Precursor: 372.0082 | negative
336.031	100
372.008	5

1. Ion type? [M+Cl]-
2. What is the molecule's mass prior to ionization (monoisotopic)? 337.0385
3. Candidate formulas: C10H10ClF2N5O4 (-0.4 ppm), C15H13Cl2N3O2 (+0.9 ppm), C14H13ClN3O3P (+1.5 ppm), C13H9ClFN5O3 (+3.0 ppm), C11H6ClF2N9 (-4.4 ppm); 48 CHNOPSFCl formulas within 5 ppm
4. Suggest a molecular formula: C15H13Cl2N3O2
5. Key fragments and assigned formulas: 336.031 C15H12Cl2N3O2-
6. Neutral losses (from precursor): ClH (hydrogen chloride) to 336.031
7. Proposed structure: O=C(NCCNC(=O)c1ccc(Cl)c(Cl)c1)c1ccncc1
8. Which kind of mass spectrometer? Orbitrap ID-X
9. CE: NCE 20
